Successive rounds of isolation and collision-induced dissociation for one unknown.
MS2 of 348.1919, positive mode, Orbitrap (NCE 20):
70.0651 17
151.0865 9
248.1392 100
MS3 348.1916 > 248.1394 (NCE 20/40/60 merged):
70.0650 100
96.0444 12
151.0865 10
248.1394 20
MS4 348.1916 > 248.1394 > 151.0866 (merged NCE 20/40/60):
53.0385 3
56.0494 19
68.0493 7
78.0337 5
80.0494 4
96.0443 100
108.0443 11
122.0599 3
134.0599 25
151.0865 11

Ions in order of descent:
C18H26N3O4+ -(C5H8O2)-> C13H18N3O2+ -(C5H7NO)-> C8H11N2O+
{"adduct": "[M+H]+", "formula": "C18H25N3O4", "smiles": "O(C(=O)N1CCCC1C(=O)N1CC(Oc2cccnc2)C1)C(C)(C)C"}
